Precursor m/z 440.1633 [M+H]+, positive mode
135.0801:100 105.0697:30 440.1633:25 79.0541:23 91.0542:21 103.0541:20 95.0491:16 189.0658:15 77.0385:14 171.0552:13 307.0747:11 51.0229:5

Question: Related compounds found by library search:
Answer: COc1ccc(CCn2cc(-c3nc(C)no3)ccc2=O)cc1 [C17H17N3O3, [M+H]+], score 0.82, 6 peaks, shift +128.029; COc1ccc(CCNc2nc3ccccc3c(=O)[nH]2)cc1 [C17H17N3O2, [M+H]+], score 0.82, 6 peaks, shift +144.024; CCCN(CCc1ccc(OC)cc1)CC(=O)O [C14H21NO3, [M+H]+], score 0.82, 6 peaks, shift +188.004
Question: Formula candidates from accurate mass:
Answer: C23H25N3O4S (-1.3 ppm), C16H22FN9O3S (+2.3 ppm), C17H28Cl2F5N3 (-4.6 ppm), C16H32Cl2FNO7 (+4.6 ppm); 101 CHNOPSFCl formulas within 5 ppm
Question: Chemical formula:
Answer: C23H25N3O4S
Question: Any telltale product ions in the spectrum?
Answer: 91.0542 = benzyl/tropylium, 77.0385 = phenyl
Question: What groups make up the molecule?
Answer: amide; sulfone; methoxy; benzene ring; pyrazole
Question: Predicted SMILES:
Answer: C(=O)(NCCc1ccc(OC)cc1)c1cc(-c2ccccc2)n(C2CCS(=O)(=O)C2)n1
Question: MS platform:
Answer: Orbitrap ID-X, MSn scans merged into one pseudo-MS2
Question: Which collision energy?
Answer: stepped or merged NCE 20/30/40/60
